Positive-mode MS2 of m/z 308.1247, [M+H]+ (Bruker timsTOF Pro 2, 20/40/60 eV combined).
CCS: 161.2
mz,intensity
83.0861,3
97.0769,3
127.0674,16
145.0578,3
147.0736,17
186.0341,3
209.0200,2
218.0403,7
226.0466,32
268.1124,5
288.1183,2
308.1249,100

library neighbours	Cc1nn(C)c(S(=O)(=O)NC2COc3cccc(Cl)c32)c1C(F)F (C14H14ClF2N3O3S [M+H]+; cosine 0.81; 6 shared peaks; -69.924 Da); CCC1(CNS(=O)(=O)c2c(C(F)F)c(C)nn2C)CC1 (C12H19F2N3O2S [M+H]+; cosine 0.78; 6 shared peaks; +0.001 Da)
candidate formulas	C15H21N3S2 (-0.9 ppm), C7H14F5N7O (-1.9 ppm), C12H19F2N3O2S (+2.7 ppm), C9H18ClN7O3 (+4.7 ppm); 36 CHNOPSFCl formulas within 10 ppm
formula	C12H19F2N3O2S
precursor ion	C12H20F2N3O2S+
fragments	268.1124 C12H18N3O2S+; 226.0466 C6H10F2N3O2S+; 218.0403 C7H9FN3O2S+; 147.0736 C6H9F2N2+; 145.0578 C6H7F2N2+; 97.0769 C5H9N2+; 83.0861 C6H11+
smiles	Cc1nn(C)c(S(=O)(=O)N2CCCC2(C)C)c1C(F)F
